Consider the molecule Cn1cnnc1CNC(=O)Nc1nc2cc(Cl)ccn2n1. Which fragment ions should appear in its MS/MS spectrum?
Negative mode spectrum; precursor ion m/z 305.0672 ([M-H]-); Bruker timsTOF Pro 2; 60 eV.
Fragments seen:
strong (>30%): [89.0138,131.0364,167.0128]
medium (5-30%): [76.0185,131.0431]
weak (<5%): [90.0118,91.0300]
